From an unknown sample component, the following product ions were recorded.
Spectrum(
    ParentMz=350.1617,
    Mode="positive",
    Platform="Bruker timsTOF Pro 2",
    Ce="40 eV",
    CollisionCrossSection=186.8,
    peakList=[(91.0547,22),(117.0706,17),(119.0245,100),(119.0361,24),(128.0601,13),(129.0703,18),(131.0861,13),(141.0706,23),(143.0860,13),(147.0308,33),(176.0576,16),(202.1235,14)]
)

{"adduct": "[M+H]+", "formula": "C19H19N5O2", "smiles": "O=C(c1ccc2[nH]nnc2n1)N1CC(c2ccccc2)C2COCCC21", "name": "3-phenyl-1-{1H-[1,2,3]triazolo[4,5-b]pyridine-5-carbonyl}-octahydropyrano[4,3-b]pyrrole"}
